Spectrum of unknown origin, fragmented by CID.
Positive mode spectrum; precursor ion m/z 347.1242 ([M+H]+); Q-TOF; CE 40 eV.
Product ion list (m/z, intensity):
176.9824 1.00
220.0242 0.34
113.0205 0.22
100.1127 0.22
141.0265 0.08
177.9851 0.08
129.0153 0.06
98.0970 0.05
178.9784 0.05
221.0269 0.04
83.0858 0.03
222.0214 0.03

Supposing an [M+H]+ ion, M works out to 347.1242 - 1.0073 = 346.1169 Da.
Of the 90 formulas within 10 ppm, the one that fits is C15H20F2N2O3S (+1.9 ppm, RDBE 6).
Going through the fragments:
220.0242 C8H8F2NO2S+, loss of C7H13NO
176.9824 C6H3F2O2S+, loss of C9H18N2O
113.0205 C6H3F2+, loss of C9H18N2O3S
100.1127 C6H14N+, loss of C9H7F2NO3S
98.0970 C6H12N+, loss of C9H9F2NO3S
83.0858 C6H11+, loss of C9H10F2N2O3S
Bond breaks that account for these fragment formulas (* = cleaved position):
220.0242 *C(C)NS(=O)(=O)c1cc(F)ccc1F
176.9824 *S(=O)(=O)c1cc(F)ccc1F
113.0205 *c1cc(F)ccc1F
100.1127 *N1CCCCC1C
The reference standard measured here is 2,5-difluoro-N-[1-(2-methylpiperidin-1-yl)-1-oxopropan-2-yl]benzene-1-sulfonamide, C15H20F2N2O3S, CC(NS(=O)(=O)c1cc(F)ccc1F)C(=O)N1CCCCC1C.
